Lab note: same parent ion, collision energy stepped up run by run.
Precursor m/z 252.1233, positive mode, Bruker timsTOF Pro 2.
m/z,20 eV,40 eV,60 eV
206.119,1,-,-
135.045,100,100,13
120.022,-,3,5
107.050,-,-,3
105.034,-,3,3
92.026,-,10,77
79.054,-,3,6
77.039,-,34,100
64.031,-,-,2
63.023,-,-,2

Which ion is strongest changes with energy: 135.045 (C8H7O2+) at the low end, 77.039 (C6H5+) at the high end.
{"adduct": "[M+H]+", "fragments": "135.045 C8H7O2+, 92.026 C6H4O+, 77.039 C6H5+", "formula": "C13H17NO4", "smiles": "COc1ccccc1C(=O)NC(C(=O)O)C(C)C", "name": "2-[(2-methoxyphenyl)formamido]-3-methylbutanoic acid"}
